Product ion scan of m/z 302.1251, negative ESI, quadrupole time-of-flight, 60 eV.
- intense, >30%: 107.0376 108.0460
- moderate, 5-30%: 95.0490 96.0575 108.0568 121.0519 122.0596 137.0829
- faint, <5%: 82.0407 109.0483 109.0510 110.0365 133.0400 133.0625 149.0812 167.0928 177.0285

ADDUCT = [M-H]-
NEUTRAL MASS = 303.1331
FORMULA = C14H17N5O3
RDBE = 9
GROUPS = amide; phenol; pyridine; morpholine
SMILES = Cc1n[nH]c(C2CN(C(=O)c3cncc(C)c3O)CCO2)n1
